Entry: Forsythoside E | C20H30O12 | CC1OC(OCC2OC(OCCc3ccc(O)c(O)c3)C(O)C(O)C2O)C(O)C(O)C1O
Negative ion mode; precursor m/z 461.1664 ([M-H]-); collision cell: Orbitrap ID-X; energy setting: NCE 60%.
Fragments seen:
strong (>30%): 59.0132 [C2H3O2-] 135.0444 [C8H7O2-] 73.0288 [C3H5O2-] 115.0394 [C5H7O3-] 131.0342 [C5H7O4-] 71.0132 [C3H3O2-]
medium (5-30%): 101.0237 [C4H5O3-] 143.0342 [C6H7O4-] 87.0081 [C3H3O3-] 87.0444 [C4H7O2-] 85.0288 [C4H5O2-] 89.0237 [C3H5O3-] 205.0707 [C8H13O6-] 123.0443 [C7H7O2-] 153.0549 [C8H9O3-] 103.0394 [C4H7O3-] 145.0500 [C6H9O4-]
weak (<5%): 125.0237 [C6H5O3-] 119.0345 [C4H7O4-] 97.0292 [C5H5O2-]
